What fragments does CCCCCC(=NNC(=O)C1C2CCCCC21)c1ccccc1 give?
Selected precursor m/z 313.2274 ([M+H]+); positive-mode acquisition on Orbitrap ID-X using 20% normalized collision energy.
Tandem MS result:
{"peaks": [[104.0494,5,"C7H6N+"],[140.1068,4,"C8H14NO+"],[174.1277,28,"C12H16N+"],[176.1434,4,"C12H18N+"],[204.1495,10],[217.1336,22,"C13H17N2O+"],[313.2273,100,"C20H29N2O+"]]}
